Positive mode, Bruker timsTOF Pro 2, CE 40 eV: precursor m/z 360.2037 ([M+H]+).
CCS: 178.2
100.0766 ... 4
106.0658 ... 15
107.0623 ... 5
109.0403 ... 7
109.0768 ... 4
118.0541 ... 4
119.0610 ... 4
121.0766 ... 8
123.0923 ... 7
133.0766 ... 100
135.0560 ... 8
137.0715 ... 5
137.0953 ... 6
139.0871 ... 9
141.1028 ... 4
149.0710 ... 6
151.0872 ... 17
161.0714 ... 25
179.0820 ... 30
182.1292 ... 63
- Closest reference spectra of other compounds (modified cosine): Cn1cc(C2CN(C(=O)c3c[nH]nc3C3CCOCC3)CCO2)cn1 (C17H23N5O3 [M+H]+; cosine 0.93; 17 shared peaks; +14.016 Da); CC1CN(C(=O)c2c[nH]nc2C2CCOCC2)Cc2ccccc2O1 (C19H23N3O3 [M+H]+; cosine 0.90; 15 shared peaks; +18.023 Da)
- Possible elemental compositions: C11H31ClN7O2P (-0.3 ppm), C13H28F3N5OS (-0.7 ppm), C18H25N5O3 (+1.9 ppm); 39 CHNOPSFCl formulas within 10 ppm
- What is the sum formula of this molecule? C18H25N5O3
- Formula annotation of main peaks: 182.1292 C9H16N3O+, 179.0820 C9H11N2O2+, 161.0714 C9H9N2O+, 151.0872 C8H11N2O+, 133.0766 C8H9N2+
- In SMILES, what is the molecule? Cn1cc(C2(C)CN(C(=O)c3c[nH]nc3C3CCOCC3)CCO2)cn1
